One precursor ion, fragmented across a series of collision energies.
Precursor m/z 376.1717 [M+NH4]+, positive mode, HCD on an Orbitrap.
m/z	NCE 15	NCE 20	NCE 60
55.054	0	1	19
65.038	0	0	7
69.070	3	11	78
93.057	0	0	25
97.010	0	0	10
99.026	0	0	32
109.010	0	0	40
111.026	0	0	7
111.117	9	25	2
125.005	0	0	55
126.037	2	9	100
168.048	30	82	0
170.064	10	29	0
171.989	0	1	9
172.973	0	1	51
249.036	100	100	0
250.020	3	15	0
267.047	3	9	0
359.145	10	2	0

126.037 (C6H8NS+) becomes the base peak at high energy, while 249.036 (C8H13N2O3S2+) holds that role at low energy.
Which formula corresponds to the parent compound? C16H26N2O3S2
Structure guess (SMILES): CC(=O)NCCc1ccc(S(=O)(=O)NC2CCCCCCC2)s1
